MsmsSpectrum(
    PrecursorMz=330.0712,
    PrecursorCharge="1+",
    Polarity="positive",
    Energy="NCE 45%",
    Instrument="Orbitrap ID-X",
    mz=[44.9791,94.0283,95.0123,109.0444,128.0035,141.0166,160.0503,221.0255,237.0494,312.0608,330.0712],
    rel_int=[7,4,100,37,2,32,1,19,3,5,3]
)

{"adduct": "[M+H]+", "formula": "C16H12FN3O2S", "smiles": "O=C(Nc1ccc(SCc2ccccc2F)nn1)c1ccco1"}
